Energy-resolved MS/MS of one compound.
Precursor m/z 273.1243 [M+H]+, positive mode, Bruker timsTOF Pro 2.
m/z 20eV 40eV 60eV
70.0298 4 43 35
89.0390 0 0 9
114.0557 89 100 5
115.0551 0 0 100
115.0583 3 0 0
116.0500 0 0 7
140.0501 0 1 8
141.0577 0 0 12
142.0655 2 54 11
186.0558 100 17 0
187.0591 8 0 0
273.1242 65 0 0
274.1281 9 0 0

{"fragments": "186.0558 C11H8NO2+; 142.0655 C10H8N+; 141.0577 C10H7N+; 114.0557 C5H8NO2+; 70.0298 C3H4NO+", "formula": "C15H16N2O3", "smiles": "Cc1ccc2cccc(OC(=O)N3CCOCC3)c2n1"}
